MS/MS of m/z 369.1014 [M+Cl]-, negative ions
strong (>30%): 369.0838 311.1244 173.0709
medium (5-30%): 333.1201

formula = C20H18N2O3
rdbe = 13
groups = amide, benzene ring, furan
smiles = Cc1ccc(NC(=O)c2ccco2)cc1NC(=O)Cc1ccccc1
instrument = Orbitrap ID-X
collision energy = 15% (normalized)
